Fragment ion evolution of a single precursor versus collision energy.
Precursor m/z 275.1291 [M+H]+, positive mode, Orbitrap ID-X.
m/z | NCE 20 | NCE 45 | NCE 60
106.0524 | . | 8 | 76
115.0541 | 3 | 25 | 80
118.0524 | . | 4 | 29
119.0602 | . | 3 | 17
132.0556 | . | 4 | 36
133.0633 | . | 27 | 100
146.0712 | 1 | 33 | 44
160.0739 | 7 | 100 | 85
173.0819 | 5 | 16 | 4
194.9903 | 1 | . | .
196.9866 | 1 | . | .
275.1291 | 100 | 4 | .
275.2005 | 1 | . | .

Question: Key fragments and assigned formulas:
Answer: 173.0819 C9H9N4+; 160.0739 C8H8N4+; 146.0712 C8H8N3+; 115.0541 C9H7+
Question: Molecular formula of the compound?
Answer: C17H14N4
Question: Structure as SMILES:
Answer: C(#Cc1ccccc1)CNc1ccc(-n2cncn2)cc1
